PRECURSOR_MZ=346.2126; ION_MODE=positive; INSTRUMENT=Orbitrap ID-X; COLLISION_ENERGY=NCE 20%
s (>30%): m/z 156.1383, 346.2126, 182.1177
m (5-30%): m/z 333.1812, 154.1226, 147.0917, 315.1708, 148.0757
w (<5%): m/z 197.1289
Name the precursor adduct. [M+H]+. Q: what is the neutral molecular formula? C19H27N3O3. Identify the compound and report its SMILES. CNC(=O)c1ccc(CNC(=O)N2CCC(C3CCOCC3)C2)cc1.
